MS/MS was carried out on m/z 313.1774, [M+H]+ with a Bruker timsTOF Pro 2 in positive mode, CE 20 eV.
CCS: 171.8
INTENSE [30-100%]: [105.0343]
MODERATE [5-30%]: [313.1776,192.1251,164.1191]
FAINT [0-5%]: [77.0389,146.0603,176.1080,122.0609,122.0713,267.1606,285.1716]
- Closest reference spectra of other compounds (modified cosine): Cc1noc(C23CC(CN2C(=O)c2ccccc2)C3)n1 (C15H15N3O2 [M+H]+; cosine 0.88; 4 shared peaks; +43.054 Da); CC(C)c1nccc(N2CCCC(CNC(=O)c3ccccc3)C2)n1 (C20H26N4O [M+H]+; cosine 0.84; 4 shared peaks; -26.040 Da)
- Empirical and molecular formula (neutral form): C16H20N6O
- Ion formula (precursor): C16H21N6O+
- Peak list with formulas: 192.1251 C9H14N5+; 105.0343 C7H5O+; 77.0389 C6H5+
- Number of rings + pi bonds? 10
- Best-matching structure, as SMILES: c1ccccc1C(=O)NC(c1nnn(CCCC#N)n1)C(C)C
